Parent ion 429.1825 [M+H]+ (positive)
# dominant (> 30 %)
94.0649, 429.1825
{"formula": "C26H24N2O4", "fragments": "94.0649 C6H8N+", "groups": "carboxylic acid, ketone, urea, benzene ring", "smiles": "O=C(Nc1ccccc1)Nc1ccc(-c2ccc(C(=O)C3CCCC3C(=O)O)cc2)cc1", "instrument": "Orbitrap ID-X", "collision_energy": "NCE 30%"}
